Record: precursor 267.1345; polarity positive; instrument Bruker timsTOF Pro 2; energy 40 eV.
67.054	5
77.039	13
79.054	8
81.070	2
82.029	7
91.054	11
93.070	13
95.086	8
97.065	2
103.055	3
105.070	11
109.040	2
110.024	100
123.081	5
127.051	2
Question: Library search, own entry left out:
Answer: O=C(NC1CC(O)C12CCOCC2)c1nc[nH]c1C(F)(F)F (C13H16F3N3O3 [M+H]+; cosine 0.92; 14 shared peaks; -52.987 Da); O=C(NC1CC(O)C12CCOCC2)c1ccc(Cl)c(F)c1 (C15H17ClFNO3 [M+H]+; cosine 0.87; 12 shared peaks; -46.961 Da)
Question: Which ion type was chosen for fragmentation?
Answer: [M+H]+
Question: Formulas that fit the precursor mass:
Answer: C13H18N2O4 (+2.1 ppm), C14H14N6 (-2.9 ppm), C11H15FN6O (-7.2 ppm), C14H19FN2S (+7.2 ppm), C13H21ClF2O (+8.7 ppm); 17 CHNOPSFCl formulas within 10 ppm
Question: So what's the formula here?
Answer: C13H18N2O4
Question: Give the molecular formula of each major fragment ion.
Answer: 110.024 C5H4NO2+; 93.070 C7H9+; 77.039 C6H5+
Question: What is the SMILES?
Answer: Cc1nc(C(=O)NC2CC(O)C23CCOCC3)co1
